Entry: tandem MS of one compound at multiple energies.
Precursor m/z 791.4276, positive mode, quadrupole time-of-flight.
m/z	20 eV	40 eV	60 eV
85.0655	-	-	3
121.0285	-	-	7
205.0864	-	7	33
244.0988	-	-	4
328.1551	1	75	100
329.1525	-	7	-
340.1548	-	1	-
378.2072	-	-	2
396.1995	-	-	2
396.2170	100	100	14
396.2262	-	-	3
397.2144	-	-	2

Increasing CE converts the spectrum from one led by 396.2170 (C24H30NO4+) to one led by 328.1551 (C19H22NO4+).
Question: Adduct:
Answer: [2M+H]+
Question: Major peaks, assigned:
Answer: 396.2170 C24H30NO4+, 328.1551 C19H22NO4+, 205.0864 C12H13O3+
Question: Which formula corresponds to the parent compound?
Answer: C24H29NO4
Question: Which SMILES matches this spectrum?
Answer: COc1ccc(N(C(=O)c2ccc(OCC3CCCO3)cc2)C(C)C2CC2)cc1
